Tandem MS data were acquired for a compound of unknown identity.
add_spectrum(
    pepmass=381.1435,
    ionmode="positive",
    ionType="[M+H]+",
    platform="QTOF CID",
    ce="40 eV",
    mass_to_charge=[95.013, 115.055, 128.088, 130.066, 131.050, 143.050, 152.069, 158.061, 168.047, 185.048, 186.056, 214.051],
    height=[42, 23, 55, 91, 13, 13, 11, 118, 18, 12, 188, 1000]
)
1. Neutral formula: C19H19F3N2O3
2. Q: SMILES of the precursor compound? CC1(C)C(C(F)(F)F)CCN1C(=O)c1cccc(NC(=O)c2ccco2)c1
